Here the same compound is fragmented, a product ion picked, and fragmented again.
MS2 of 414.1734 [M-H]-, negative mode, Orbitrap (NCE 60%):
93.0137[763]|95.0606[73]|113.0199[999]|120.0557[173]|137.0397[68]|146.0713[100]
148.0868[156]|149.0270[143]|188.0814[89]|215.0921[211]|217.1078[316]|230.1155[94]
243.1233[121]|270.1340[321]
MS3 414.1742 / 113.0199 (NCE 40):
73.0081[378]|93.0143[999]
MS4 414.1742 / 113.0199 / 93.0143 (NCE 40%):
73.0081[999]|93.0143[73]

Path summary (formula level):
C21H22F2N5O2-, minus C15H19N5O2 gives C6H3F2-, minus FH gives C6H2F-
{"formula": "C21H23F2N5O2", "smiles": "Cc1nn(-c2nc(=O)c(C)c(C)[nH]2)c(C)c1CCC(=O)NCc1c(F)cccc1F"}
